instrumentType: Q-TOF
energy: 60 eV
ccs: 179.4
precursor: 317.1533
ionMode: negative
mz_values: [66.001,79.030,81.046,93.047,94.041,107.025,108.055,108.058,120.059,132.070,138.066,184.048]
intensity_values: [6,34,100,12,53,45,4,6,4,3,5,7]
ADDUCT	[M-H]-
PRECURSOR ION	C15H18FN6O-
FRAGMENTS	138.066 C6H8N3O-, 108.055 C5H6N3-, 107.025 C5H3N2O-, 94.041 C4H4N3-, 81.046 C4H5N2-, 79.030 C4H3N2-
FORMULA	C15H19FN6O
RDBE	9
SMILES	CN(CC1CC(F)CN1c1cccnn1)C(=O)Cc1ccn[nH]1
